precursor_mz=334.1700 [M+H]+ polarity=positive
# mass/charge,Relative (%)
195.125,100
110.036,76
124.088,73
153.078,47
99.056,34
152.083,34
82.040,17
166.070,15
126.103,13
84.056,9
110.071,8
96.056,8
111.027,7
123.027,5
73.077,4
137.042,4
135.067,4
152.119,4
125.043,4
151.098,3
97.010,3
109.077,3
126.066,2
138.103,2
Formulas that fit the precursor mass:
C16H23N5OS (+1.2 ppm), C10H23ClF3N7 (-8.5 ppm), C16H28FNOS2 (+9.3 ppm); 34 CHNOPSFCl formulas within 10 ppm
Which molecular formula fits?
C16H23N5OS
Assigned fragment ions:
195.125 C9H15N4O+, 124.088 C6H10N3+, 110.036 C4H4N3O+
Note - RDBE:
8
Report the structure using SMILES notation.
CCCn1cc(NC(=O)NCCN2CCc3sccc3C2)cn1
Instrument:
Bruker timsTOF Pro 2
CE:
60 eV
Collision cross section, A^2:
187.9
